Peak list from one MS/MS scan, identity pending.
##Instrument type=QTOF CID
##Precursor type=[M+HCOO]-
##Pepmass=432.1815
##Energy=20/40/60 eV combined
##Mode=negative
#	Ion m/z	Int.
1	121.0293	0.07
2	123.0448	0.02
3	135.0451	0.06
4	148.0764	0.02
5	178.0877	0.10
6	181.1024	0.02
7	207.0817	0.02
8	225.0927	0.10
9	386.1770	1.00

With [M+HCOO]- as the ion type, we get M = 432.1815 - 44.9982 = 387.1833.
Candidates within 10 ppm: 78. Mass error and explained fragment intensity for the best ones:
C23H27F2NS +0.2 ppm, 100%
C25H25NO3 -0.4 ppm, 100%
C20H26ClN5O +1.8 ppm, 100%
C18H25N7OS -2.1 ppm, 100%
Tie-break: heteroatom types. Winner C25H25NO3 (-0.4 ppm, RDBE 14); runner-up C23H27F2NS needs more element kinds.
Main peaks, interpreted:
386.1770 C25H24NO3-, loss of formic acid from the adduct (CH2O2)
178.0877 C10H12NO2-, loss of C16H14O3
135.0451 C8H7O2-, loss of C18H19NO3
121.0293 C7H5O2-, loss of C19H21NO3
Cleavage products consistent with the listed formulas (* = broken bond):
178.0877 *N1CCOC(c2cccc(O)c2)C1
121.0293 *OC(*)c1cccc(O)c1
Structure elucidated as O=C(CC(c1ccccc1)c1ccccc1)N1CCOC(c2cccc(O)c2)C1; its formula is C25H25NO3.
